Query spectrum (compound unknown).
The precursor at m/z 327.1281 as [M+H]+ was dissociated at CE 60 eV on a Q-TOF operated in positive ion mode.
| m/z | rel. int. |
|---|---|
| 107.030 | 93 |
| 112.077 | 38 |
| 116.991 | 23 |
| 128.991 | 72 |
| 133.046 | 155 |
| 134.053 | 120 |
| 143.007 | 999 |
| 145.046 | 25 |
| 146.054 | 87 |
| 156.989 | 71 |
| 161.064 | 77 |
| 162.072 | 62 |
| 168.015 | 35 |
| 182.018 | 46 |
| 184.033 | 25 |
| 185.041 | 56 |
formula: C16H20ClFN2O2
rdbe: 7
groups: lactam, secondary amine, benzene ring, aryl fluoride, aryl chloride
smiles: CCN1CCC(NC2CCOC2c2ccc(Cl)c(F)c2)C1=O
